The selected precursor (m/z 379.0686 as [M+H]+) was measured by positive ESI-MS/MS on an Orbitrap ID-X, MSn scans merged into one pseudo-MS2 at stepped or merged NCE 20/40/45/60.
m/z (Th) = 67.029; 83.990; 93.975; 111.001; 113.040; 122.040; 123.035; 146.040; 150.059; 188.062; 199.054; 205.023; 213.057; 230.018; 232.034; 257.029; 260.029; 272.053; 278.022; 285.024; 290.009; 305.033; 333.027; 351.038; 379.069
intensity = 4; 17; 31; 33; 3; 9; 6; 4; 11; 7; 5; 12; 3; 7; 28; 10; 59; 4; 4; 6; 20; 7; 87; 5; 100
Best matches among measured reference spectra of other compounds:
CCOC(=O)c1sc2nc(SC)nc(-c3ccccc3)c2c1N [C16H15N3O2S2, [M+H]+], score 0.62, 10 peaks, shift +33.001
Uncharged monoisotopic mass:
378.0620
What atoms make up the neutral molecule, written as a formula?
C16H15FN4O2S2
Which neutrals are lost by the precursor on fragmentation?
C2H4 (ethylene) to 351.038; C2H6O (ethanol) to 333.027
Q: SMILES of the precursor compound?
CCOC(=O)c1sc2nc(SC)nc(Nc3ccc(F)cc3)c2c1N
